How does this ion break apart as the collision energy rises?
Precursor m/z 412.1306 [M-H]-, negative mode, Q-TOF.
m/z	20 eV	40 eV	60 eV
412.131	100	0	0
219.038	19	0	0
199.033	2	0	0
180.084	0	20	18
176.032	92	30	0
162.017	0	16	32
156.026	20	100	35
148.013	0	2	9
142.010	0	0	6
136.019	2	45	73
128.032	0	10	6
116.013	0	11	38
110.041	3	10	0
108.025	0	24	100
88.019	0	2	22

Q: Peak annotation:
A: 219.038 C8H6F3N2O2-; 176.032 C7H5F3NO-; 162.017 C6H3F3NO-; 156.026 C7H4F2NO-; 116.013 C7H2NO-; 88.019 C6H2N-
Q: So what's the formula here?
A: C19H22F3N3O2S
Q: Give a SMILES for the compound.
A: O=C(Cn1cccc(C(F)(F)F)c1=O)NCCc1nc(C2CCCCC2)cs1
